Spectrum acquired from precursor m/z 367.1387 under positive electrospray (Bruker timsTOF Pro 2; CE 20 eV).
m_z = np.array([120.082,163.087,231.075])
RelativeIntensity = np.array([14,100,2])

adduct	[M+H]+
candidate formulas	C13H23ClN4O6 (+2.2 ppm), C17H17F3N4O2 (+2.9 ppm), C10H25F2N4O4PS (+3.3 ppm), C19H18N4O4 (-3.8 ppm); 100 CHNOPSFCl formulas within 10 ppm
formula	C17H17F3N4O2
smiles	Cc1nc(C(F)(F)F)ccc1C(=O)NC(C)c1ccc(NC(N)=O)cc1
name	N-{1-[4-(carbamoylamino)phenyl]ethyl}-2-methyl-6-(trifluoromethyl)pyridine-3-carboxamide
